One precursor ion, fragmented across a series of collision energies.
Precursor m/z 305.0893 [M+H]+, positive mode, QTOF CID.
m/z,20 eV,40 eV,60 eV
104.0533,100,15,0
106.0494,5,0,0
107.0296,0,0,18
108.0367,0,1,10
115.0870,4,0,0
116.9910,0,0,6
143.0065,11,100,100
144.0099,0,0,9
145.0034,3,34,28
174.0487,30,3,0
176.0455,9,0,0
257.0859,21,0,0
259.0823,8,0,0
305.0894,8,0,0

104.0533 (C4H10NS+) is most intense at low collision energy but is overtaken by 143.0065 (C7H5ClF+) at high collision energy.
- Formula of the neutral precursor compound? C13H18ClFN2OS
- Elucidated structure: C(N)(CCSC)C(=O)N(C)Cc1ccc(Cl)c(F)c1
